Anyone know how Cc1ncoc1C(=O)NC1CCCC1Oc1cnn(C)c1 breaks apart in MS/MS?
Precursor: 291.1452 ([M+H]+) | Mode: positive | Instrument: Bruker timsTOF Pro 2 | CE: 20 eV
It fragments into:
mz 193.0981 abund 100
mz 110.0243 abund 53
mz 291.1457 abund 48
mz 127.0510 abund 29
mz 99.0559 abund 19
mz 165.1025 abund 3
mz 82.0295 abund 3
CCS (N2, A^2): 168.5
